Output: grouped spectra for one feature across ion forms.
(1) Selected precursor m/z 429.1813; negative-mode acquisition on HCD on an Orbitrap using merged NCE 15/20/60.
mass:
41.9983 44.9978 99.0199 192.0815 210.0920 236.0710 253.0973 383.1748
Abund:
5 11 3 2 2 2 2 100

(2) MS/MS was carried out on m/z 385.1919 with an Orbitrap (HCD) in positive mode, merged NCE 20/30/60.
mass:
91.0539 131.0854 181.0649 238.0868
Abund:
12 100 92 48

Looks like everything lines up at 384.1831 from 429.1813 as [M+HCOO]-; 384.1846 from 385.1919 as [M+H]+ neutral.
Q: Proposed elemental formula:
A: C25H24N2O2
Q: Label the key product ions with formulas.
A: from the [M+H]+ precursor, 238.0868 C15H12NO2+, 181.0649 C13H9O+, 131.0854 C10H11+, 91.0539 C7H7+
Q: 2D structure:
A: O=C(CNC(=O)c1ccc(-c2ccccc2)cc1)NC1CCCc2ccccc21
